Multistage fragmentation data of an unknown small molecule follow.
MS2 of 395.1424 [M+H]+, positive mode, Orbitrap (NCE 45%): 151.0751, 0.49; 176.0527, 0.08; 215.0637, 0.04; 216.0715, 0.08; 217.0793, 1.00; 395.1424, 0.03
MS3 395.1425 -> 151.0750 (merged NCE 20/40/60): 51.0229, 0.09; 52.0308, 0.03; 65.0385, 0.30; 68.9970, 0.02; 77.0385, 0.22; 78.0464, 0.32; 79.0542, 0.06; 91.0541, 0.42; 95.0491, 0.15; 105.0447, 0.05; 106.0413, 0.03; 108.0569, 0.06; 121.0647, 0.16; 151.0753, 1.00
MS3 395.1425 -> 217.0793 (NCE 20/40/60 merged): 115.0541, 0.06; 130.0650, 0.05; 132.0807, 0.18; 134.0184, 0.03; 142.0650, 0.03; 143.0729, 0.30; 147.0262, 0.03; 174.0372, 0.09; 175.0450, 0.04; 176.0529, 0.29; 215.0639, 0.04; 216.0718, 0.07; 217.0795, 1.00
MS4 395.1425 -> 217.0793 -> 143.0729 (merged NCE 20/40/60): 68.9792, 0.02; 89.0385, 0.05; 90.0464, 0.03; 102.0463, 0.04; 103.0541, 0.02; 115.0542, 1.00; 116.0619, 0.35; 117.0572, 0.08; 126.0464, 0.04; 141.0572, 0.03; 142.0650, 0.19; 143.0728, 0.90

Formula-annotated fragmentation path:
C22H23N2O3S+ -(C13H12N2OS)-> C9H11O2+
C22H23N2O3S+ -(C10H10O3)-> C12H13N2S+ -(C2H4NS)-> C10H9N+
FORMULA	C22H22N2O3S
NAME	2-(3,5-DIMETHOXYPHENYL)-1-[5-(2-METHYL-1,3-THIAZOL-4-YL)-2,3-DIHYDRO-1H-INDOL-1-YL]ETHAN-1-ONE
SMILES	COc1cc(CC(=O)N2CCc3cc(-c4csc(C)n4)ccc32)cc(OC)c1
